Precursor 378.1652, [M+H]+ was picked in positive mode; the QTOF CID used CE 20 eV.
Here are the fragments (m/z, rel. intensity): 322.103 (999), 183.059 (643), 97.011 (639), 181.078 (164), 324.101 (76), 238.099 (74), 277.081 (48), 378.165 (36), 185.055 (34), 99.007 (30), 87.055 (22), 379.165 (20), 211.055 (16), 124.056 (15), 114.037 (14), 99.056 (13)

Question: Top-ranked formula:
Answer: C19H24FN3O2S
Question: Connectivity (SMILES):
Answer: CC(C)(C)N(CC(=O)NCc1cccs1)CC(=O)Nc1ccc(F)cc1
